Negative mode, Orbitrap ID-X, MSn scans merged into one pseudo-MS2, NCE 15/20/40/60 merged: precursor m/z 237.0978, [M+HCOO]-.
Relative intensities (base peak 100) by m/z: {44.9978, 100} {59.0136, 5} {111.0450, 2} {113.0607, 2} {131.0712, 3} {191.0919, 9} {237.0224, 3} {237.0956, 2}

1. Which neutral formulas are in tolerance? C8H16O5 (-0.9 ppm)
2. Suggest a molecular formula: C8H16O5
3. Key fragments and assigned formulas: 191.0919 C8H15O5-, 59.0136 C2H3O2-
4. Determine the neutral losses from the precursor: CH2O2 (formic acid from the adduct) to 191.0919
5. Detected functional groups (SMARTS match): alcohol
6. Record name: Pro-xylane
7. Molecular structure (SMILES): OC(C)CC1OCC(O)C(O)C1O
